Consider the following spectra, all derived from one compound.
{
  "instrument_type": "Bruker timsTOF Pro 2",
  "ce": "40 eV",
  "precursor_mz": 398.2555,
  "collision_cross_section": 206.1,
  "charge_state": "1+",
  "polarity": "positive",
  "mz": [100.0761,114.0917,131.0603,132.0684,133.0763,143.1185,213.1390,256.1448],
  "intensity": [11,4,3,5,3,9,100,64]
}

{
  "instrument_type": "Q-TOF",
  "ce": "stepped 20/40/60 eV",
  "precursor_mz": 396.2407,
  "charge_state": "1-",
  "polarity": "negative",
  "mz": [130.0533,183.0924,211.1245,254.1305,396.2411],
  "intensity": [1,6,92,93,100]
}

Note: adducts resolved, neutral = 397.2482 from 398.2555 as [M+H]+; 397.2480 from 396.2407 as [M-H]-.
What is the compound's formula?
C22H31N5O2
Formula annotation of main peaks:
from the [M-H]- precursor, 254.1305 C15H16N3O-, 211.1245 C14H15N2-, 183.0924 C12H11N2-
Please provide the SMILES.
c1cccc2[nH]c(C(NC(=O)N3CC(N4CCC(O)C4)C3)C3CCCCC3)nc12
